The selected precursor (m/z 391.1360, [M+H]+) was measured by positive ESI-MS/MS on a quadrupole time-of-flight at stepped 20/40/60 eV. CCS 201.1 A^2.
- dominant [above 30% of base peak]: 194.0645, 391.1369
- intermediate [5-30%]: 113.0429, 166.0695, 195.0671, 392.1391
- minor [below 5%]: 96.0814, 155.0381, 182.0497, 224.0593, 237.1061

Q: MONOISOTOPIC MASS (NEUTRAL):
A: 390.1281
Q: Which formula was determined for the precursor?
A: C19H24ClN4OS+
Q: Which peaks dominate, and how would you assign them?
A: 224.0593 C10H11ClN3O+, 194.0645 C10H12NOS+, 166.0695 C9H12NS+
Q: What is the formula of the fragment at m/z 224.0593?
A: C10H11ClN3O+
Q: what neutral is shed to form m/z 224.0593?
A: C9H13NS
Q: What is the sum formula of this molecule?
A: C19H23ClN4OS
Q: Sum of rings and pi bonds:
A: 10
Q: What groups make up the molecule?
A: amide, aniline nitrogen, pyridine, piperazine, thiazole, aryl chloride
Q: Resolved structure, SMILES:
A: Cc1nc(C2CCCC2)sc1C(=O)N1CCN(c2ncccc2Cl)CC1
Q: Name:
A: 1-(3-chloropyridin-2-yl)-4-(2-cyclopentyl-4-methyl-1,3-thiazole-5-carbonyl)piperazine
